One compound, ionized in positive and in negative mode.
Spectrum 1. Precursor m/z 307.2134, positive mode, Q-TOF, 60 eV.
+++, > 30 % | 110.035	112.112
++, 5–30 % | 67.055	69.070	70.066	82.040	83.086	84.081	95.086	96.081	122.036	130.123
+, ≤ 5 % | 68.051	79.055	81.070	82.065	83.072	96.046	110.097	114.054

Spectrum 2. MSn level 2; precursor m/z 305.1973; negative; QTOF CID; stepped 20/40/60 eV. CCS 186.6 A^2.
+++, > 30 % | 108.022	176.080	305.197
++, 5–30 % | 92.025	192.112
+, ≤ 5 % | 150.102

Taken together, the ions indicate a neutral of 306.2061 from 307.2134 as [M+H]+; 306.2046 from 305.1973 as [M-H]-.
Deduce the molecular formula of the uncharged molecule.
C16H26N4O2
Give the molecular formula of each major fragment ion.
from the [M+H]+ precursor, 130.123 C7H16NO+, 112.112 C7H14N+, 110.035 C4H4N3O+, 83.086 C6H11+, 70.066 C4H8N+
Q: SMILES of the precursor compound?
c1c(NC(=O)N2CCC(C)(CO)CC2)cnn1C(C)C1CC1
